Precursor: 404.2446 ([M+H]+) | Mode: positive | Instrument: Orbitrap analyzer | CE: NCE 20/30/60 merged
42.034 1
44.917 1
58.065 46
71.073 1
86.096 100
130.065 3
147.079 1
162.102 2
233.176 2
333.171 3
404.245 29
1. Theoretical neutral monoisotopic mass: 403.2372
2. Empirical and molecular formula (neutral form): C24H29N5O
3. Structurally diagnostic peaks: 130.065 = indolylmethyl (quinolinium); 58.065 = dimethyliminium
4. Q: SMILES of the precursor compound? Cc1nc2cc(NC(=O)CCc3c[nH]c4ccccc34)ccc2n1CCCN(C)C
